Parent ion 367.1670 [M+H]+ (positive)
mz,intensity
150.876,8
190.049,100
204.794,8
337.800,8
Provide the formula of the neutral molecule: C21H22N2O4
Top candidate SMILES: CCOc1ccc2c(c1)CN(C(=O)c1cccc3c1OC(C)C(=O)N3)CC2
Instrument: Bruker timsTOF Pro 2
CE: stepped 20/40 eV
CCS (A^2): 210.8
